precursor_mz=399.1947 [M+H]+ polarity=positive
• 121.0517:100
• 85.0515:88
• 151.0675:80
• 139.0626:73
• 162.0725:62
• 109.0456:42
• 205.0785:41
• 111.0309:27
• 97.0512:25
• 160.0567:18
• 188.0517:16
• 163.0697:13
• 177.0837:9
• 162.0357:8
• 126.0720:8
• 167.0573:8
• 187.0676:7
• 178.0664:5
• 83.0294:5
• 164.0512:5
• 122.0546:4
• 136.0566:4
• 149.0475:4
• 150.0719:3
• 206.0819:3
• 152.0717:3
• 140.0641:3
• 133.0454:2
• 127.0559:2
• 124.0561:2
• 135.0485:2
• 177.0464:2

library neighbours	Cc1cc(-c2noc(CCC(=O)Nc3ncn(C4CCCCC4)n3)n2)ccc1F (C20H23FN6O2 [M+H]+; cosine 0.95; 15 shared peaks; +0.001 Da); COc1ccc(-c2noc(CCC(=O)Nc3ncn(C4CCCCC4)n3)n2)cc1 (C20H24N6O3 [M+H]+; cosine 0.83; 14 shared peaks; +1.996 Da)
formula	C20H23FN6O2
smiles	Cc1ccc(-c2noc(CCC(=O)Nc3ncn(C4CCCCC4)n3)n2)cc1F
instrument	Bruker timsTOF Pro 2
collision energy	60 eV
ccs	195.8
